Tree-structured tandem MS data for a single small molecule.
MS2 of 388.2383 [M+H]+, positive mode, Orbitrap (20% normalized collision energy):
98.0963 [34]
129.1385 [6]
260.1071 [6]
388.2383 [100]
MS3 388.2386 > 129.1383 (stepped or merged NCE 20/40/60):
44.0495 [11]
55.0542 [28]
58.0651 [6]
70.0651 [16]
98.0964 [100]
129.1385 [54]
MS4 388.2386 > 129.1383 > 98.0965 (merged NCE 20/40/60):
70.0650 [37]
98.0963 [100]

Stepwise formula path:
C25H30N3O+ -(C18H13NO)-> C7H17N2+ -(CH5N)-> C6H12N+
1. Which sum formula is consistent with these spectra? C25H29N3O
2. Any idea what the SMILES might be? Cc1nc2ccccc2c(-c2ccccc2)c1CC(=O)N(C)C1CCN(C)CC1
